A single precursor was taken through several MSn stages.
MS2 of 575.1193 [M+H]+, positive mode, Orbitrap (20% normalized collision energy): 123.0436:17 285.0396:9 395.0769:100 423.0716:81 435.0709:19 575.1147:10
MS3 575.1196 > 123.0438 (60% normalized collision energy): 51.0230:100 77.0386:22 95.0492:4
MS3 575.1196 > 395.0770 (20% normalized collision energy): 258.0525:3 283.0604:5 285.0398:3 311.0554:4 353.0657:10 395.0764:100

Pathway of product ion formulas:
C30H23O12+ -(C23H16O10)-> C7H7O2+
C30H23O12+ -(C9H8O4)-> C21H15O8+
1. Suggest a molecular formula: C30H22O12
2. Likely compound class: Phenylpropanoids and polyketides > 2-arylbenzofuran flavonoids
3. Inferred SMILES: O=C1Oc2cc(O)c3c(c2C12c1c(O)cc(O)cc1OC2c1ccc(O)c(O)c1)OC(c1ccc(O)c(O)c1)C(O)C3
4. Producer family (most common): Pinaceae
